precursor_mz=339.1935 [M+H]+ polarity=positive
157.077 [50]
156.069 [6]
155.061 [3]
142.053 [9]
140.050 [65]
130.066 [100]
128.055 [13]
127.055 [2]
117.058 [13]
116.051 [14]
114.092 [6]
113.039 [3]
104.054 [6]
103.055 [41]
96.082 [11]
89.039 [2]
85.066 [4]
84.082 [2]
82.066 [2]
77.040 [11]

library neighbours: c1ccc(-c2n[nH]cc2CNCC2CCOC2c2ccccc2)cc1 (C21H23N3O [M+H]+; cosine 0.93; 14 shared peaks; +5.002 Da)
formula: C18H22N6O
precursor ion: C18H23N6O+
smiles: OC1(Cn2ccnn2)CCCN(Cc2c[nH]nc2-c2ccccc2)C1
instrument: Bruker timsTOF Pro 2
collision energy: 60 eV
ccs: 173.6
